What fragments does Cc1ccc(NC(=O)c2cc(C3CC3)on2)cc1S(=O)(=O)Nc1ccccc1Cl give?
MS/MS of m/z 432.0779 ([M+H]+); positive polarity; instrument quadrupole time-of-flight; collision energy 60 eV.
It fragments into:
| m/z | rel. int. | ion |
|---|---|---|
| 69.034 | 173 |  |
| 104.050 | 210 | C7H6N+ |
| 127.019 | 897 |  |
| 132.045 | 320 | C8H6NO+ |
| 136.040 | 999 | C7H6NO2+ |
| 143.065 | 156 | C6H11N2S+ |
| 197.071 | 199 | C12H9N2O+ |
Collision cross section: 209.5
